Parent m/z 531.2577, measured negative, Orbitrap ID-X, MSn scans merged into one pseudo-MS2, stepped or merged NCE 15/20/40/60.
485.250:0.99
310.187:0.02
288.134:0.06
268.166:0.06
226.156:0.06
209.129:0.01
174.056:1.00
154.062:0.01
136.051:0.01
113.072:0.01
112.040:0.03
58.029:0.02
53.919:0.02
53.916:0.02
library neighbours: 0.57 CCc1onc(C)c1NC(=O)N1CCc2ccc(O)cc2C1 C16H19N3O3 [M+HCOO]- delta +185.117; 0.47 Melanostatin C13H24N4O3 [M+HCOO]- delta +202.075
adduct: [M+HCOO]-
neutral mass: 486.2591
formula: C24H34N6O5
fragments: 485.250 C24H33N6O5-; 288.134 C15H18N3O3-; 268.166 C13H22N3O3-; 226.156 C11H20N3O2-; 174.056 C10H8NO2-; 112.040 C5H6NO2-
name: Ac-Leu-Arg-AMC
smiles: c12ccc(NC(=O)C(CCCN=C(N)N)NC(=O)C(CC(C)C)NC(C)=O)cc1oc(=O)cc2C
